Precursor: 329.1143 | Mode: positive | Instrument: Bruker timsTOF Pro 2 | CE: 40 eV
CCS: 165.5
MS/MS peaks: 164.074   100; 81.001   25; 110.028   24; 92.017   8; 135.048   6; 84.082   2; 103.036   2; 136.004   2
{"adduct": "[M+H]+", "formula": "C12H19F3N2O3S", "groups": "urea, trifluoromethyl", "smiles": "C1CC1(CNC(=O)N1CCS(=O)(=O)CCC1C)C(F)(F)F"}
